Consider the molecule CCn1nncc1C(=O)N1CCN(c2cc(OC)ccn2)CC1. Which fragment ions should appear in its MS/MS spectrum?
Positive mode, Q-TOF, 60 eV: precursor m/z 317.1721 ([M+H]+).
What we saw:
```text
68.014 : 12 [C3H2NO+],
93.022 : 14 [C3HN4+],
108.050 : 100,
133.077 : 14 [C8H9N2+],
136.066 : 12 [C7H8N2O+],
137.072 : 10 [C7H9N2O+],
149.072 : 32 [C8H9N2O+],
151.087 : 60 [C8H11N2O+]
```
